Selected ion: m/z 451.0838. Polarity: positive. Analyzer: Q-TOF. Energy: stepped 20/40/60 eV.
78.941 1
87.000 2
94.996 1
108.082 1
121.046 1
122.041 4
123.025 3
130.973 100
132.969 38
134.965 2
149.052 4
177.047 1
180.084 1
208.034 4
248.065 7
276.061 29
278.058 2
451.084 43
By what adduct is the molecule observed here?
[M+H]+
MONOISOTOPIC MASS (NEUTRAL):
450.0751
What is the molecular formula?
C20H20ClFN4OS2
Composition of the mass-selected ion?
C20H21ClFN4OS2+
Which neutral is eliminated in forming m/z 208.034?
C11H14ClNOS
Predicted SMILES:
C(Sc1nnc(-c2ccccc2F)n1C1CC1)C(=O)N(CC)Cc1ccc(Cl)s1
